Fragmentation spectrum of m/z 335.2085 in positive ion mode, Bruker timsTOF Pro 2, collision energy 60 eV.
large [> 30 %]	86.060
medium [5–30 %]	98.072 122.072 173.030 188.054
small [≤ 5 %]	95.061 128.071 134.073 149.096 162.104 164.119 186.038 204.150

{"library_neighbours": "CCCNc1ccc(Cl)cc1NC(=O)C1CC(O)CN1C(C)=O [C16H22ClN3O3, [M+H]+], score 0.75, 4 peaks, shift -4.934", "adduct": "[M+H]+", "formula": "C17H26N4O3", "smiles": "CC(=O)N1CCOCC1C(=O)Nc1cc(C)n(C2CCCCC2)n1"}
